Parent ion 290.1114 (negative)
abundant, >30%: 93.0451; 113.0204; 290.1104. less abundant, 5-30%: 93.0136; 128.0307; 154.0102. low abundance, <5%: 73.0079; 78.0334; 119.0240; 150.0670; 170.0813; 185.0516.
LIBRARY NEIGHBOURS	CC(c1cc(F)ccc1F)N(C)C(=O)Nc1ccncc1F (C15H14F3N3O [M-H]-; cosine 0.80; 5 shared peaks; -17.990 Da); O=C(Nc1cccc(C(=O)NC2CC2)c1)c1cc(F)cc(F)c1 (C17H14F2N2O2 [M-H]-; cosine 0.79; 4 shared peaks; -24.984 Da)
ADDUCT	[M-H]-
CANDIDATE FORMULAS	C15H15F2N3O (+1.2 ppm), C13H20F2NO2P (-4.5 ppm), C8H12F3N9 (+6.5 ppm), C10H18FN5O2S (+7.4 ppm), C9H18ClN7O2 (-8.2 ppm); 24 CHNOPSFCl formulas within 10 ppm
FORMULA	C15H15F2N3O
SMILES	n1ccc(NC(=O)N(C)C(C)c2ccc(F)c(F)c2)cc1
INSTRUMENT	Bruker timsTOF Pro 2
COLLISION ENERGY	20/40/60 eV combined
CCS	187.9
